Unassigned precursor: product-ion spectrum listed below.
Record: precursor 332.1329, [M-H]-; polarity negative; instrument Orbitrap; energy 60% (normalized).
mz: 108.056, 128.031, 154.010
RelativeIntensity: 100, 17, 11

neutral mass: 333.1401
precursor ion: C16H16F2N5O-
fragments: 108.056 C5H6N3-
formula: C16H17F2N5O
rdbe: 10
groups: urea, benzene ring, piperazine, aryl fluoride
smiles: Cc1ccc(N2CCN(C(=O)Nc3cc(F)cc(F)c3)CC2)nn1
name: N-(3,5-difluorophenyl)-4-(6-methylpyridazin-3-yl)piperazine-1-carboxamide
